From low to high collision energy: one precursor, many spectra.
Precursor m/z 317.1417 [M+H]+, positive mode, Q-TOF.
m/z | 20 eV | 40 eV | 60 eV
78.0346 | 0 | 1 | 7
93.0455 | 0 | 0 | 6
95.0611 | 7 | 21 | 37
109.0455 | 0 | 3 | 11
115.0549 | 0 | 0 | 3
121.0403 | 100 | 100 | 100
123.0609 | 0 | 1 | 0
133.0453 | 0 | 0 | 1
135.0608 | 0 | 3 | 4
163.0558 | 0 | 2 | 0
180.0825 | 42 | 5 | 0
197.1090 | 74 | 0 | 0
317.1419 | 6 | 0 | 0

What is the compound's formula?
C16H17FN4O2
SMILES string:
NC(=O)C(CNC(=O)Nc1ccncc1)Cc1ccc(F)cc1
